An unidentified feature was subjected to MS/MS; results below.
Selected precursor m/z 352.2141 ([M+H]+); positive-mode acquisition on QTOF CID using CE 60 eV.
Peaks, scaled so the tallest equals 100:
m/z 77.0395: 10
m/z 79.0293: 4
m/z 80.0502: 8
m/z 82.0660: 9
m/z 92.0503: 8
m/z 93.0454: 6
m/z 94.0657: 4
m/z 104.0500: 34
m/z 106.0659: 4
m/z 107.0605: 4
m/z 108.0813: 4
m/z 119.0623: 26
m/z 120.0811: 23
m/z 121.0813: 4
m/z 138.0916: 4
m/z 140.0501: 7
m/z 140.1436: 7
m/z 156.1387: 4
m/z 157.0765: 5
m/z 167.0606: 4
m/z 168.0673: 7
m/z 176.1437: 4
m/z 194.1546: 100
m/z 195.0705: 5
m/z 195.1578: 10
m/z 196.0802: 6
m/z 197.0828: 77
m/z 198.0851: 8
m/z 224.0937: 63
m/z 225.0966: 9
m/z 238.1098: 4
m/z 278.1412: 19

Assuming [M+H]+, subtracting the adduct gives 352.2141 - 1.0073 = 351.2068 Da for the neutral.
Got 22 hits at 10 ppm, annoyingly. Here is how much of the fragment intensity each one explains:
C18H30N3O2P -2.1 ppm, 89%
C20H25N5O +2.6 ppm, 87%
C19H30ClN3O -2.6 ppm, 88%
C19H29NO5 +6.4 ppm, 80%
Equal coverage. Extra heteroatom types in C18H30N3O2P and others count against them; C20H25N5O stands (+2.6 ppm, RDBE 11).
Reading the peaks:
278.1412 C16H16N5+, loss of C4H10O
224.0937 C12H10N5+, loss of C8H16O
197.0828 C11H9N4+, loss of C9H17NO
120.0811 C8H10N+, loss of C12H16N4O
77.0395 C6H5+, loss of C14H21N5O; phenyl
Suggested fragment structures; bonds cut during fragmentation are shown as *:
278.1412 *C1CCN(c2ccc3nnc(-c4ccccc4)n3n2)CC1*
197.0828 *c1ccc2nnc(-c3ccccc3)n2n1
77.0395 *c1ccccc1
Output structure CC(C)(C)C1CCN(c2ccc3nnc(-c4ccccc4)n3n2)CC1O, formula C20H25N5O.
